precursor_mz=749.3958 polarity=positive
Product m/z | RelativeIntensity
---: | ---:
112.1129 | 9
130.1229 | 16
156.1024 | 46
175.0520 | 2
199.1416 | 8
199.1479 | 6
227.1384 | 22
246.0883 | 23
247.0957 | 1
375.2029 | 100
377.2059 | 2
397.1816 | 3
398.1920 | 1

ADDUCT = [2M+H]+
FORMULA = C19H26N4O4
FRAGMENTS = 375.2029 C19H27N4O4+, 246.0883 C12H12N3O3+, 156.1024 C8H14NO2+, 130.1229 C7H16NO+, 112.1129 C7H14N+
SMILES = C1CC(C(C)O)CCN1C(=O)NC(C)c1nc(-c2ccccc2OC)no1
NAME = 4-(1-hydroxyethyl)-N-{1-[3-(2-methoxyphenyl)-1,2,4-oxadiazol-5-yl]ethyl}piperidine-1-carboxamide
INSTRUMENT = Bruker timsTOF Pro 2
COLLISION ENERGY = 20/40/60 eV combined
CCS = 265.3
